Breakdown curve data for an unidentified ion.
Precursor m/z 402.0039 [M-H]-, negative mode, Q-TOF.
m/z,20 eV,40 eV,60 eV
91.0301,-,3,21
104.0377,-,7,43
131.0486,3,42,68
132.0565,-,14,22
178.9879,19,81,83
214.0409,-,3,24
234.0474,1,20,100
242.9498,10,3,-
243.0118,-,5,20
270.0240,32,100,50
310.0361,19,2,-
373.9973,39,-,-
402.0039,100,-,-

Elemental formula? C14H9ClF3N5O2S
Output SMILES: O=S(=O)(Nc1cccc(-n2cnnn2)c1)c1ccc(Cl)cc1C(F)(F)F
Substance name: 4-chloro-N-[3-(1H-1,2,3,4-tetrazol-1-yl)phenyl]-2-(trifluoromethyl)benzene-1-sulfonamide
